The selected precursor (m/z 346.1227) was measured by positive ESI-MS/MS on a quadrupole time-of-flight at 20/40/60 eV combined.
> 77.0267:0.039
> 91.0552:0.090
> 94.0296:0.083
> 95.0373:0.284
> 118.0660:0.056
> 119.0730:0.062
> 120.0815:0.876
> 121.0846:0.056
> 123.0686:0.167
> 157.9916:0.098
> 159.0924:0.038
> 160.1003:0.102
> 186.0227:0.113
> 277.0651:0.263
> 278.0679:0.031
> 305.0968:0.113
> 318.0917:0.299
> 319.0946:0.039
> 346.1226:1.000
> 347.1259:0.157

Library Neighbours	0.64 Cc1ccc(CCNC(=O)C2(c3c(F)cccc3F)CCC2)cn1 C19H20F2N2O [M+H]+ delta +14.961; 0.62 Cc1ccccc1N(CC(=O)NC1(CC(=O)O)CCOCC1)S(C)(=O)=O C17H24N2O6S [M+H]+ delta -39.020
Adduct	[M+H]+
Formula	C17H19N3O3S
Precursor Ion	C17H20N3O3S+
Smiles	c1nc(OCC)ccc1S(=O)(=O)N(CCC#N)c1cccc(C)c1
